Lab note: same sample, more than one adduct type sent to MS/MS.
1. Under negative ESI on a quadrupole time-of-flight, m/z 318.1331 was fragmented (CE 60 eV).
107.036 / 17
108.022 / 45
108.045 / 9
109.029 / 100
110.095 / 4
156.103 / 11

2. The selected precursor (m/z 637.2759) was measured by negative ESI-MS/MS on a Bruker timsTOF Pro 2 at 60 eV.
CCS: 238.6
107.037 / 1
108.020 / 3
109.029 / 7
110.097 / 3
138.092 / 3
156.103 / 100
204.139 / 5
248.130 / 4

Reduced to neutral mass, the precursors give 319.1404 from 318.1331 as [M-H]-, 319.1416 from 637.2759 as [2M-H]-.
1. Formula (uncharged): C17H21NO5
2. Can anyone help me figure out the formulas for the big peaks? from the [2M-H]- precursor, 248.130 C14H18NO3-; 204.139 C13H18NO-; 156.103 C8H14NO2-; 138.092 C8H12NO-; 109.029 C6H5O2-
3. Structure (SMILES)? O=C(O)CCC1CCCCN1C(=O)C1COc2ccccc2O1
4. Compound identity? 3-[1-(2,3-dihydro-1,4-benzodioxine-2-carbonyl)piperidin-2-yl]propanoic acid
